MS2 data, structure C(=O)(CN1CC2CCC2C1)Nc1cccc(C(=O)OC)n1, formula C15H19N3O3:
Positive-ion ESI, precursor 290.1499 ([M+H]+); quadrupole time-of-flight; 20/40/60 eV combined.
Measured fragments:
|MZ|Int.|label|
|---|---|---|
|77.0393|2|C6H5+|
|79.0549|10|C6H7+|
|81.0705|17|C6H9+|
|105.0450|8|C6H5N2+|
|110.0967|100|C7H12N+|
|138.0919|4|C8H12NO+|
|193.0614|57|C9H9N2O3+|
|290.1506|35|C15H20N3O3+|
Collision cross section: 161.8
